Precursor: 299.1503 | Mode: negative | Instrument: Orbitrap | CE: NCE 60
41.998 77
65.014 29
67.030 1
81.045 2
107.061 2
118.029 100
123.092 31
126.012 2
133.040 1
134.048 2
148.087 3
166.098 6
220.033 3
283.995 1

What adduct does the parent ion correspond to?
[M-H]-
Formulas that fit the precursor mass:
C11H21ClN8 (-0.6 ppm), C16H28OS2 (-1.9 ppm), C16H20N4O2 (-3.5 ppm), C9H25N4O5P (+4.4 ppm), C14H19F3N4 (+4.6 ppm); 15 CHNOPSFCl formulas within 5 ppm
Provide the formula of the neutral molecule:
C16H20N4O2
Top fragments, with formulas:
166.098 C8H12N3O-; 123.092 C7H11N2-; 118.029 C7H4NO-; 65.014 C3HN2-; 41.998 CNO-
Compute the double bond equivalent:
9
Annotation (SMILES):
COc1ccc(C=NNC(=O)c2cc(C(C)(C)C)[nH]n2)cc1
